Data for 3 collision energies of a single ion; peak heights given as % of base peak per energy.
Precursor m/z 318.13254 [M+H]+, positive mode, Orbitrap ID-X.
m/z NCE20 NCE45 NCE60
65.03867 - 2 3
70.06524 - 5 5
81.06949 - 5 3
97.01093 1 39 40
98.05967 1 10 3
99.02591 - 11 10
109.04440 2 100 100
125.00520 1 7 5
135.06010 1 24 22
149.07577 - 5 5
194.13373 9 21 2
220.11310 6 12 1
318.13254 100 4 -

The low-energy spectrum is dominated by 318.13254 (C18H21FNOS+), the high-energy spectrum by 109.04440 (C7H6F+).
1. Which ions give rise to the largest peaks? 220.11310 C13H15FNO+, 194.13373 C12H17FN+, 135.06010 C9H8F+, 109.04440 C7H6F+, 99.02591 C5H7S+, 97.01093 C5H5S+
2. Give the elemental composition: C18H20FNOS
3. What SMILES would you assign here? O=C(Cc1cccs1)N1CCCCC(c2ccc(F)cc2)C1
